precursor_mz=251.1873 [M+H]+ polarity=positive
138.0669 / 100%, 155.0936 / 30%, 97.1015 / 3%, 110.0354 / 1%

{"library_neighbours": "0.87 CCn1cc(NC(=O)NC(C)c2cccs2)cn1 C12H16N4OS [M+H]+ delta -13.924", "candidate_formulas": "C13H22N4O (+2.6 ppm), C11H27N2O2P (-4.0 ppm), C12H27ClN2O (-4.7 ppm); 5 CHNOPSFCl formulas within 10 ppm", "formula": "C13H22N4O", "fragments": "155.0936 C6H11N4O+; 138.0669 C6H8N3O+", "smiles": "CCn1nc(C)c(C(=O)NC(C)(C)C2CCC2)n1", "name": "N-(2-cyclobutylpropan-2-yl)-2-ethyl-5-methyl-2H-1,2,3-triazole-4-carboxamide", "instrument": "Bruker timsTOF Pro 2", "collision_energy": "20 eV", "ccs": "159.7"}
